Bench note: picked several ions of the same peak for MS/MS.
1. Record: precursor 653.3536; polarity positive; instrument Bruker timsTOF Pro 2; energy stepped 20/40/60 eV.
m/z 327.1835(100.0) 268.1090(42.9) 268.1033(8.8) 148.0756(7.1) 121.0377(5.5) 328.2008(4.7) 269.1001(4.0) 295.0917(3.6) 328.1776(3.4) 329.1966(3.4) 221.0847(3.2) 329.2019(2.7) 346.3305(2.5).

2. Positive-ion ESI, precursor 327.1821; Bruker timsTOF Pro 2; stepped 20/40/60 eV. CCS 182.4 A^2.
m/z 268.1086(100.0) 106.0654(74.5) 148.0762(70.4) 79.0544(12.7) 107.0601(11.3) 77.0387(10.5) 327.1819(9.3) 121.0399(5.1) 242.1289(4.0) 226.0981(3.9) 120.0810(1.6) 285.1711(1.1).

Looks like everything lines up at 326.1732 from 653.3536 as [2M+H]+; 326.1748 from 327.1821 as [M+H]+ neutral.
Formula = C18H22N4O2
Fragments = from the [2M+H]+ precursor, 327.1835 C18H23N4O2+, 268.1090 C15H14N3O2+, 148.0756 C9H10NO+, 121.0377 C6H5N2O+
Smiles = CCCNC(=O)c1ccc(NCc2cccc(NC(C)=O)c2)nc1
Name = 6-{[(3-acetamidophenyl)methyl]amino}-N-propylpyridine-3-carboxamide
